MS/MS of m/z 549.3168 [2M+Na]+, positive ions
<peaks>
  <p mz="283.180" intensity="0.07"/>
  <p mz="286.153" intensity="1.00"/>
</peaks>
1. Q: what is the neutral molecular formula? C14H21N3O2
2. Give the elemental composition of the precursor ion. C28H42N6NaO4+
3. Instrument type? Bruker timsTOF Pro 2
4. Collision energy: 20 eV
5. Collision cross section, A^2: 234.1
